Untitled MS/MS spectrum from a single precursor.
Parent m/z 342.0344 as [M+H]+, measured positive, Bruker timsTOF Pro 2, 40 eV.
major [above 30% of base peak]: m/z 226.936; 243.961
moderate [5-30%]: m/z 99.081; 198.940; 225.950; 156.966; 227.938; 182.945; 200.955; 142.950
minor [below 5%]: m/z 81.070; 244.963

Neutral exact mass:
341.0263
Major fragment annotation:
243.961 C8H7BrNO3+; 226.936 C8H4BrO3+; 225.950 C8H5BrNO2+; 200.955 C7H6BrO2+; 198.940 C7H4BrO2+; 182.945 C7H4BrO+; 156.966 C6H6Br+; 99.081 C6H11O+
Neutral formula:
C14H16BrNO4
Compute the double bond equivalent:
7
Which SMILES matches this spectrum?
CC1(NC(=O)c2cc(Br)cc(C(=O)O)c2)CCCOC1
